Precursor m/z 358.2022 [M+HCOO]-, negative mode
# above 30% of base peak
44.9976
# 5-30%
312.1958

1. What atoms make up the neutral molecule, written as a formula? C20H27NO2
2. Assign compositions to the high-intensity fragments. 312.1958 C20H26NO2-
3. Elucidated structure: COc1ccc(C2CC(=O)C=C(NC3CCCCCC3)C2)cc1
4. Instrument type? Orbitrap ID-X
5. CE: NCE 20%
